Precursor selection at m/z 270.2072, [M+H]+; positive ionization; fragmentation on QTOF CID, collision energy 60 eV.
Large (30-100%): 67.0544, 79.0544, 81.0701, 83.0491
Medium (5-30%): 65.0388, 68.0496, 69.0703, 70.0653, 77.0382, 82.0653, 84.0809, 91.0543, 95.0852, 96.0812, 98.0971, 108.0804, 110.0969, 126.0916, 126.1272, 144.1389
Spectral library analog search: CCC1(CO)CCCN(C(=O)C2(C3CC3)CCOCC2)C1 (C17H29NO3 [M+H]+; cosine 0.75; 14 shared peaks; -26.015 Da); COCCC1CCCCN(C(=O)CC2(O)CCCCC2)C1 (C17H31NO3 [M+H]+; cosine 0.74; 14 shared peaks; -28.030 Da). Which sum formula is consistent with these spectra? C15H27NO3. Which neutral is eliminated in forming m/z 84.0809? C10H18O3. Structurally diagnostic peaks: 70.0653 = pyrrolinium (proline/pyrrolidine immonium). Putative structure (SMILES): CC(C)C1(CO)CCN(C(=O)CC2CCOCC2)C1.
